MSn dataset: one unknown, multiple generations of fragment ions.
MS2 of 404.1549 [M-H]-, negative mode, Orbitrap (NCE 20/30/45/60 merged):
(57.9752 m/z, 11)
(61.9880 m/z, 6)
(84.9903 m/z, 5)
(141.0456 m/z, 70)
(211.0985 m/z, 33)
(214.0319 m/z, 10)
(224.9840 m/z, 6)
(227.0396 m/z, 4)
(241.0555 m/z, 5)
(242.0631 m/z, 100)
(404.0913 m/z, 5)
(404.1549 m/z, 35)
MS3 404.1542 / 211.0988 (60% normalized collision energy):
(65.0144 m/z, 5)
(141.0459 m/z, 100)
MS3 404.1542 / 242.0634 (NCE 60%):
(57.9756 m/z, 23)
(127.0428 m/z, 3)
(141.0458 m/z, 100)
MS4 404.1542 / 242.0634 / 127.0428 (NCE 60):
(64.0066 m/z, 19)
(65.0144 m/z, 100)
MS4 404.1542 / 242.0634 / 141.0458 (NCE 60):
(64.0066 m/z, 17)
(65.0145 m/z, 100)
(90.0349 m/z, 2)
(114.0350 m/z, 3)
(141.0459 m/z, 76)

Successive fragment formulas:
C22H22N5OS-, minus C10H11NOS gives C12H11N4-
Formula: C22H23N5OS
Propose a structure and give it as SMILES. CCn1c(SCC(=O)NCCc2ccccc2)nnc1-c1c[nH]c2ccccc12
